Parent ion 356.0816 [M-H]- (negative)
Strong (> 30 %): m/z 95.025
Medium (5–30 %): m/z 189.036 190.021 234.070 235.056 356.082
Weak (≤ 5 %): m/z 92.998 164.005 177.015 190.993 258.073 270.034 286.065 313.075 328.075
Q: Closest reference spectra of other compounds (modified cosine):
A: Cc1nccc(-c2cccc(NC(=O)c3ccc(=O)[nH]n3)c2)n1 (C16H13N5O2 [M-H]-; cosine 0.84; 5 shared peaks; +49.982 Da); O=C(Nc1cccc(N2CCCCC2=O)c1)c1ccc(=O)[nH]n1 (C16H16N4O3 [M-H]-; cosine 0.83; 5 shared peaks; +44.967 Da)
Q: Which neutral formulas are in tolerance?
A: C16H15N5O3S (-1.9 ppm), C16H21ClNO4P (-2.2 ppm), C10H21Cl2N7OS (-4.6 ppm); 103 CHNOPSFCl formulas within 10 ppm
Q: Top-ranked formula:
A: C16H15N5O3S
Q: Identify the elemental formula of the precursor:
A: C16H14N5O3S-
Q: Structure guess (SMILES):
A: c1cc(C(=O)Nc2ccc3nc(N4CCOCC4)sc3c2)n[nH]c1=O
Q: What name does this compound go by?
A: N-[2-(morpholin-4-yl)-1,3-benzothiazol-6-yl]-6-oxo-1,6-dihydropyridazine-3-carboxamide
Q: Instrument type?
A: Bruker timsTOF Pro 2
Q: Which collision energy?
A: 40 eV
Q: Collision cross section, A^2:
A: 196.2
